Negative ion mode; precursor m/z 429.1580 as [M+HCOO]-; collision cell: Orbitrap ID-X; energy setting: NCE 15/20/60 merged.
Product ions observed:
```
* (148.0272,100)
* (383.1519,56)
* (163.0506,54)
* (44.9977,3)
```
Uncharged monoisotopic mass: 384.1598. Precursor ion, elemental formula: C21H22FN4O5-. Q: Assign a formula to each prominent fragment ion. 383.1519 C20H20FN4O3-; 163.0506 C8H7N2O2-; 148.0272 C7H4N2O2-. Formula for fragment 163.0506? C8H7N2O2-. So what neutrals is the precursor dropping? CH2O2 (formic acid from the adduct) to 383.1519. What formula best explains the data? C20H21FN4O3. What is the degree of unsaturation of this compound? 12. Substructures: aniline nitrogen; urea; benzene ring; pyrrolidine; aryl fluoride. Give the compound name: 1-{[1-(4-fluorophenyl)pyrrolidin-3-yl]methyl}-3-(3-methyl-2-oxo-2,3-dihydro-1,3-benzoxazol-6-yl)urea. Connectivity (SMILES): Cn1c(=O)oc2cc(NC(=O)NCC3CCN(c4ccc(F)cc4)C3)ccc21.
